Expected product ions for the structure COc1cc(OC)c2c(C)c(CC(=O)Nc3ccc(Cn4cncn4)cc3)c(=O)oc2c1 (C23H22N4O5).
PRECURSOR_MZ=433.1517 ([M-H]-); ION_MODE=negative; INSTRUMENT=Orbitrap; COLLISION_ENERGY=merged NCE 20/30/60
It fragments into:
218.058; 100.0
233.082; 82.6 = C13H13O4-
203.035; 67.2 = C11H7O4-
68.025; 64.4 = C2H2N3-
433.153; 10.3 = C23H21N4O5-
